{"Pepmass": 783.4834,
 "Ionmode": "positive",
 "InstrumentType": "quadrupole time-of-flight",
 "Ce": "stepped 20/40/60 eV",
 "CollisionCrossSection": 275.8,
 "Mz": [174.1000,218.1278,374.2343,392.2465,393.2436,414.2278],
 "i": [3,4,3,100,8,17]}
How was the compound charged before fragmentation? [2M+H]+
Deduce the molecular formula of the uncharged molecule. C23H29N5O
For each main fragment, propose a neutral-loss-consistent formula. 392.2465 C23H30N5O+; 374.2343 C23H28N5+; 218.1278 C12H16N3O+
Identify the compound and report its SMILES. Cc1cc2nc(C)c(CCC(=O)N3CCN(c4ccccc4C)CC3)c(C)n2n1
Which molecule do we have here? 1-[4-(2-methylphenyl)piperazin-1-yl]-3-{2,5,7-trimethylpyrazolo[1,5-a]pyrimidin-6-yl}propan-1-one
